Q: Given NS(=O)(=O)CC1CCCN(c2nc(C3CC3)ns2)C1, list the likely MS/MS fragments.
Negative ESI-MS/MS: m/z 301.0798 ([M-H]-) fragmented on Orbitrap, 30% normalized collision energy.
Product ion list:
+++ (> 30 %): 79.9806 [H2NO2S-]
++ (5–30 %): 61.9701 [NOS-] 140.0284 [C5H6N3S-] 301.0801 [C11H17N4O2S2-]
+ (≤ 5 %): 63.9620 [O2S-] 64.9697 [HO2S-] 220.0912 [C11H14N3S-] 237.1179
